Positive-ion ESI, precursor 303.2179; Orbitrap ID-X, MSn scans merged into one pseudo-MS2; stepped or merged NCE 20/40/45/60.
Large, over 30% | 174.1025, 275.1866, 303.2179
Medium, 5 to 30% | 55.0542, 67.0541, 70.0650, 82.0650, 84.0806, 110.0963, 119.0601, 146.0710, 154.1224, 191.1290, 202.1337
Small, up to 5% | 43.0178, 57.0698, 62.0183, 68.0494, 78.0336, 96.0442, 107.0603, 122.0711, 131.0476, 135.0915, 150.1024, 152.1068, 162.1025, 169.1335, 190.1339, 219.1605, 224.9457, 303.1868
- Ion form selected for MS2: [M+H]+
- Which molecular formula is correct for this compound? C17H26N4O
- Putative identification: 6-cyclobutyl-N-[1-(oxan-4-yl)pyrrolidin-3-yl]pyrimidin-4-amine
- Elucidated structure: c1nc(NC2CCN(C3CCOCC3)C2)cc(C2CCC2)n1
